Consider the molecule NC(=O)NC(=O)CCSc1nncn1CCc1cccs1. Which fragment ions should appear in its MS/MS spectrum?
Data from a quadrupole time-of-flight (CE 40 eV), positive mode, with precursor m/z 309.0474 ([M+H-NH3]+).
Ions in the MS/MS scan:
67.0551 3
77.0387 13
102.0118 13 C2H4N3S+
111.0265 100 C6H7S+
113.0237 3
Ion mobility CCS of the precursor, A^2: 160.6
